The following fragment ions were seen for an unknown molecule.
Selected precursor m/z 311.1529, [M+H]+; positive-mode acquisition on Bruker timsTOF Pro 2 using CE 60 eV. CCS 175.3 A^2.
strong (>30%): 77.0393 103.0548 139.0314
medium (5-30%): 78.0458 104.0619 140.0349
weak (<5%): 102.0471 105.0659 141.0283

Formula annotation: C16H23ClN2O2. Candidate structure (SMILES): Cc1ccc(CNC(CC(N)=O)C2CCOCC2)cc1Cl.
